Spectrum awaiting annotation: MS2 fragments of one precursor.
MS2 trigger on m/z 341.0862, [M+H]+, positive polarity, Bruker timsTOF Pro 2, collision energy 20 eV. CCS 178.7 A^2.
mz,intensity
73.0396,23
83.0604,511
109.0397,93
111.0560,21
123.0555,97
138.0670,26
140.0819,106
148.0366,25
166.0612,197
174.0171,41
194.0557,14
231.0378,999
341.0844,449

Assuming [M+H]+, what neutral mass results? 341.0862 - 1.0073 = 340.0789 Da.
Taking C14H11F3N4O3 from the 101 candidates at 10 ppm (+1.8 ppm error, RDBE 10).
The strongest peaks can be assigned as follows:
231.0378 C9H6F3N2O2+, loss of C5H6N2O
174.0171 C7H3F3NO+, loss of C7H9N3O2
166.0612 C7H8N3O2+, loss of C7H4F3NO
140.0819 C6H10N3O+, loss of C8H2F3NO2
123.0555 C6H7N2O+, loss of C8H5F3N2O2
109.0397 C5H5N2O+, loss of C9H7F3N2O2
83.0604 C4H7N2+, loss of C10H5F3N2O3
Matched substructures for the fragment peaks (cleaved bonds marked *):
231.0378 *CNC(=O)C(=O)Nc1ccc(F)c(F)c1F
174.0171 *C(=O)Nc1ccc(F)c(F)c1F
166.0612 *C(=O)NCc1nc(C2CC2)no1
140.0819 *NCc1nc(C2CC2)no1
Record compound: N-[(3-cyclopropyl-1,2,4-oxadiazol-5-yl)methyl]-N'-(2,3,4-trifluorophenyl)ethanediamide [C14H11F3N4O3] O=C(NCc1nc(C2CC2)no1)C(=O)Nc1ccc(F)c(F)c1F
